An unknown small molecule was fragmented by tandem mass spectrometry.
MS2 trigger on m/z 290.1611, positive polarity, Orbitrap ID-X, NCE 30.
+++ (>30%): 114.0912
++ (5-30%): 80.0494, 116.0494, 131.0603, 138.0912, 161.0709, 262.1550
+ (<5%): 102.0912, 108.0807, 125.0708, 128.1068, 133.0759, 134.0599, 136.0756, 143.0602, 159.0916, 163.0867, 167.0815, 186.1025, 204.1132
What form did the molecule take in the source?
[M+H]+
Formula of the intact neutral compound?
C14H19N5O2
Annotation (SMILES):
CC1COCCN1Cc1cn(-c2ccnc(CO)c2)nn1
